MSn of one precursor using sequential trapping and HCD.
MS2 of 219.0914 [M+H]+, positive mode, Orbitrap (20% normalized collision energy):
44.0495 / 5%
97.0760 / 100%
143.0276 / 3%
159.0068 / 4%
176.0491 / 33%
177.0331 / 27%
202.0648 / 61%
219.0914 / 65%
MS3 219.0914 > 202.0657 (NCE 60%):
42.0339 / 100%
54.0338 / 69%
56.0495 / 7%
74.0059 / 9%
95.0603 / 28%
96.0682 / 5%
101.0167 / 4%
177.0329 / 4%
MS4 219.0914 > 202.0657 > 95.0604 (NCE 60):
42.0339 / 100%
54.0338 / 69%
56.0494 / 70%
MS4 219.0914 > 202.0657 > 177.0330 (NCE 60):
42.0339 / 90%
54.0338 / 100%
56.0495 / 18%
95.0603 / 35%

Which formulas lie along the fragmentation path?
C7H15N4O2S+ -(H3N)-> C7H12N3O2S+ -(C2H5NO2S)-> C5H7N2+
1. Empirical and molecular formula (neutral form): C7H14N4O2S
2. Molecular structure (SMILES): Cc1nc(S(=O)(=O)NCCN)cn1C
